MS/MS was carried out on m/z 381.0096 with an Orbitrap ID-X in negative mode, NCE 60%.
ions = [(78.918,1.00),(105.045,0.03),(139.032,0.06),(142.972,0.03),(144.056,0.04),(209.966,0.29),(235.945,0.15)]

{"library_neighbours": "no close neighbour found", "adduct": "[M-H]-", "neutral_mass": "382.0178", "formula": "C16H11BrN6O", "precursor_ion": "C16H10BrN6O-", "fragments": "235.945 C8H3BrN3O-; 209.966 C7H5BrN3-; 144.056 C8H6N3-; 78.918 Br-", "diagnostic_ions": "78.918 = bromide", "smiles": "O=C(Nc1n[nH]c2cc(Br)ccc12)c1cc(-c2cccnc2)n[nH]1"}
